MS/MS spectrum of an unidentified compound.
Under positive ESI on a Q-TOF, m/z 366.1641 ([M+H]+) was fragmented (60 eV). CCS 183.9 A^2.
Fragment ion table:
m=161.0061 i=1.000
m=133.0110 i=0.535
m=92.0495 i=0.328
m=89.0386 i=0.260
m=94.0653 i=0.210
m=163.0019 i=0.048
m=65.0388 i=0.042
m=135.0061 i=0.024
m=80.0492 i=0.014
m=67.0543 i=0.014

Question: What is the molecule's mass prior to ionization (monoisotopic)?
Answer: 365.1562
Question: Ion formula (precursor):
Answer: C21H24N3OS+
Question: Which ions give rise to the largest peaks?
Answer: 161.0061 C9H5OS+; 133.0110 C8H5S+; 94.0653 C6H8N+; 92.0495 C6H6N+; 65.0388 C5H5+
Question: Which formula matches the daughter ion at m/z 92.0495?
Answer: C6H6N+
Question: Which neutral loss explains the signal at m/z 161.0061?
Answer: C12H19N3
Question: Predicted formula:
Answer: C21H23N3OS
Question: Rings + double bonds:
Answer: 12
Question: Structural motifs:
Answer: amide, tertiary amine, benzene ring, pyridine, pyrrolidine, thiophene
Question: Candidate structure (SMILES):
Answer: CN(Cc1cccnc1)CC1CCN(C(=O)c2cc3ccccc3s2)C1
